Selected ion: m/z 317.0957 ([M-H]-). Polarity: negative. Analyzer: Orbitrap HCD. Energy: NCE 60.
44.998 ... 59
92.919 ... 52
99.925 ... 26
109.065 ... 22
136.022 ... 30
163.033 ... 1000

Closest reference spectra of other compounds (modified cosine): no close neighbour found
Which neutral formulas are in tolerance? C12H22F3O2PS (-0.1 ppm), C14H20F2N2S2 (-2.0 ppm), C18H19ClO3 (+2.2 ppm), C16H18N2O3S (-2.6 ppm); 34 CHNOPSFCl formulas within 5 ppm
Give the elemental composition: C16H18N2O3S
Which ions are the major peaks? 163.033 C8H7N2S-, 44.998 CHO2-
Structure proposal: C1CCC(C(=O)Nc2nc3c(C)cccc3s2)C(C(=O)O)C1
